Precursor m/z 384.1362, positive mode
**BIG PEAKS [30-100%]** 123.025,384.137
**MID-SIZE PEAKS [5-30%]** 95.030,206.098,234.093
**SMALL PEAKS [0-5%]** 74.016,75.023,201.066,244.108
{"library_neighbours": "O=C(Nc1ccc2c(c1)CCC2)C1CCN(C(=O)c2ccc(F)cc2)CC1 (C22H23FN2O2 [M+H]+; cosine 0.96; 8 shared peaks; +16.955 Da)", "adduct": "[M+H]+", "formula": "C20H18FN3O4", "rdbe": "13", "groups": "amide; benzene ring; piperidine; aryl fluoride", "smiles": "O=C(Nc1ccc2oc(=O)[nH]c2c1)C1CCN(C(=O)c2ccc(F)cc2)CC1", "name": "1-(4-fluorobenzoyl)-N-(2-oxo-2,3-dihydro-1,3-benzoxazol-5-yl)piperidine-4-carboxamide", "instrument": "Bruker timsTOF Pro 2", "collision_energy": "stepped 20/40/60 eV", "ccs": "196.4"}
